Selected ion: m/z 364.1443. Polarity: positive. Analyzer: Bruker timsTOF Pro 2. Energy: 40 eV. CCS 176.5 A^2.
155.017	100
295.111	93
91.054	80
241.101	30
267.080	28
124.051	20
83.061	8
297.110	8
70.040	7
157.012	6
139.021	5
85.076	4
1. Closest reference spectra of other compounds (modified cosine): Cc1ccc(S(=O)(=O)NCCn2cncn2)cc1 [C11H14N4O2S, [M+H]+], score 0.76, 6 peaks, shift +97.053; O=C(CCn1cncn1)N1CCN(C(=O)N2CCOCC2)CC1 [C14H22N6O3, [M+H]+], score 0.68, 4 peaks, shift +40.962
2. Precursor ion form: [M+H]+
3. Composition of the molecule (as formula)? C16H21N5O3S
4. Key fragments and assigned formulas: 295.111 C14H19N2O3S+, 267.080 C12H15N2O3S+, 241.101 C11H17N2O2S+, 155.017 C7H7O2S+, 124.051 C5H6N3O+, 91.054 C7H7+, 83.061 C4H7N2+, 70.040 C2H4N3+
5. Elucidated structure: Cc1ccc(S(=O)(=O)N2CCN(C(=O)CCn3cncn3)CC2)cc1
